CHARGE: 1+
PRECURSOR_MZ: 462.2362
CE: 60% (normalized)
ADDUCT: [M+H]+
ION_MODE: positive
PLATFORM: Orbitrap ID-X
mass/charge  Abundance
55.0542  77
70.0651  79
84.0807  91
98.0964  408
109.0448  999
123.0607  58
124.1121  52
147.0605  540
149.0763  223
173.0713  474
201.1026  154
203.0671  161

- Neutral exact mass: 461.2279
- Top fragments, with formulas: 173.0713 C10H9N2O+, 147.0605 C10H8F+, 109.0448 C7H6F+
- Write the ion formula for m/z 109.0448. C7H6F+
- Which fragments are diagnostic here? 109.0448 = fluorobenzyl; 84.0807 = tetrahydropyridinium (piperidine type)
- Which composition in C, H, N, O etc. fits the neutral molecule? C28H29F2N3O
- Present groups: tertiary amine; benzene ring; piperidine; imidazole; aryl fluoride
- Proposed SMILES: O=c1[nH]c2ccccc2n1C1CCN(CCCC(c2ccc(F)cc2)c2ccc(F)cc2)CC1
- Which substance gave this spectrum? pimozide
